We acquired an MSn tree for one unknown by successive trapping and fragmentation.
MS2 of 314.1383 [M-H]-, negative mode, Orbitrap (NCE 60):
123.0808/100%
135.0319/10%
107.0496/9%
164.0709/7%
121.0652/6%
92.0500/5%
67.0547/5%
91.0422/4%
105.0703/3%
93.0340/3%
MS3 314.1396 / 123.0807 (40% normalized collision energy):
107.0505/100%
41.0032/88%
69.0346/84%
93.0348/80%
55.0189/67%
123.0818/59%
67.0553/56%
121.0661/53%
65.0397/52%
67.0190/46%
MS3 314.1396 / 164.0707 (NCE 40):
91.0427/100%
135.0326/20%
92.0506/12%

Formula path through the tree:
C18H20NO4-, minus C10H9NO3 gives C8H11O-
C18H20NO4-, minus C9H10O2 gives C9H10NO2-
What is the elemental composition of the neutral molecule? C18H21NO4
Give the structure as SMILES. CCOC(=O)c1ccc(NC(=O)CCc2ccc(CC)o2)cc1
